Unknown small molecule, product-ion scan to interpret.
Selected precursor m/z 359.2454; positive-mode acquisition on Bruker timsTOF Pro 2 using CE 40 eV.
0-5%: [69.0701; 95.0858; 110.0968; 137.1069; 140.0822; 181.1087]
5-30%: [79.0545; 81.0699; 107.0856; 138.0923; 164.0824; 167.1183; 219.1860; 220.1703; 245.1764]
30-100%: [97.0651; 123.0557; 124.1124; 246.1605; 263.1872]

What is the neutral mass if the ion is [M+H]+? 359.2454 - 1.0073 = 358.2381 Da.
Against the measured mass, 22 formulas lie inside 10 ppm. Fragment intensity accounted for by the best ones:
C18H35N2O3P -1.1 ppm, 87%
C20H30N4O2 +3.5 ppm, 100%
C15H31ClN8 +5.9 ppm, 85%
C13H27FN10O +7.8 ppm, 100%
Tied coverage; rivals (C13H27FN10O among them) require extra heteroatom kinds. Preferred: C20H30N4O2, +3.5 ppm, RDBE 8.
The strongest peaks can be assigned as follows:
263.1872 C14H23N4O+, loss of C6H8O
246.1605 C14H20N3O+, loss of C6H11NO
124.1124 C8H14N+, loss of C12H17N3O2
123.0557 C6H7N2O+, loss of C14H24N2O
97.0651 C6H9O+, loss of C14H22N4O
Assign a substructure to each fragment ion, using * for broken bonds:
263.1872 *N1CC2(CCC2)CC1CNC(=O)c1c(C)cnn1C
246.1605 *CC1(CC(*)CNC(=O)c2c(C)cnn2C)CCC1
124.1124 *CC1CC2(CCC2)CN1*
123.0557 *C(=O)c1c(C)cnn1C
Hit: N-{[6-(2-ethylcyclopropanecarbonyl)-6-azaspiro[3.4]octan-7-yl]methyl}-1,4-dimethyl-1H-pyrazole-5-carboxamide, C20H30N4O2, CCC1CC1C(=O)N1CC2(CCC2)CC1CNC(=O)c1c(C)cnn1C
